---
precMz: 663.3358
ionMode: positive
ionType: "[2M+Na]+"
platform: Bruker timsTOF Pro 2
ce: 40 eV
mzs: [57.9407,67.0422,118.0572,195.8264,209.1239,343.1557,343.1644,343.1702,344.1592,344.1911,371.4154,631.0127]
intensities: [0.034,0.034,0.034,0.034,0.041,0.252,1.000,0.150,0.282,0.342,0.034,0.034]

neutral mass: 320.1736
formula: C17H24N2O4
smiles: COC(=O)CCN1CCN(C(=O)c2cccc(C)c2O)C(C)C1
